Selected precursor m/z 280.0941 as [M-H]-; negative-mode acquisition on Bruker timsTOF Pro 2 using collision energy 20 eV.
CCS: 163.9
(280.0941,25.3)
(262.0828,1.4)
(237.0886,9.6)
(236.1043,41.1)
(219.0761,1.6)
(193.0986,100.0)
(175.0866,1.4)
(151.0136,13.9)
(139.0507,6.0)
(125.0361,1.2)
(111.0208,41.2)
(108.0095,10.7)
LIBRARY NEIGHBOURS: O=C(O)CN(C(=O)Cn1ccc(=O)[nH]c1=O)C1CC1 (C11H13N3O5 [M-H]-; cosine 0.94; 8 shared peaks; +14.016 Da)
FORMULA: C12H15N3O5
FRAGMENTS: 236.1043 C11H14N3O3-; 151.0136 C6H3N2O3-; 111.0208 C4H3N2O2-; 108.0095 C5H2NO2-
SMILES: O=C(O)CN(CC1CC1)C(=O)Cn1ccc(=O)[nH]c1=O
